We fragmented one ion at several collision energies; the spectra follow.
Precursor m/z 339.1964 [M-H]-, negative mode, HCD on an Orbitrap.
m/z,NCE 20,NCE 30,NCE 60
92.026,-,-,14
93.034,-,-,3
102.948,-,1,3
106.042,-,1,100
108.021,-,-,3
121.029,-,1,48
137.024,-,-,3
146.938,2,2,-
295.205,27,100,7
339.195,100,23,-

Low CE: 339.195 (C22H27O3-) most intense. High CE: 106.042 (C7H6O-) most intense.
Question: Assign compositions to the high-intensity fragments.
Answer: 121.029 C7H5O2-, 106.042 C7H6O-, 92.026 C6H4O-
Question: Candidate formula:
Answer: C22H28O3
Question: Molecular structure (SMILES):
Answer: CCCCCCCc1ccc(CCc2cccc(O)c2C(=O)O)cc1
